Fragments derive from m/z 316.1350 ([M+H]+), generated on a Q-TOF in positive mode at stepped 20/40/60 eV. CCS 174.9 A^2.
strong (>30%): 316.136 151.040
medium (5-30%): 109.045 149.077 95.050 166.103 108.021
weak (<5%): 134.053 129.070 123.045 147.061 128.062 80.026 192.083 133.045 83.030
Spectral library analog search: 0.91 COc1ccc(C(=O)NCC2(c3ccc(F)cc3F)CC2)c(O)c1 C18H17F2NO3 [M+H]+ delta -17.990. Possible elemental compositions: C15H19F2NO4 (-1.6 ppm), C18H18FNO3 (+2.1 ppm), C8H19F2N7O2S (-3.7 ppm), C12H23ClFNO5 (+9.0 ppm); 42 CHNOPSFCl formulas within 10 ppm. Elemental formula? C18H18FNO3. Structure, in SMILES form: COc1ccc(C(=O)N2CCC(c3cccc(F)c3)C2)c(O)c1.
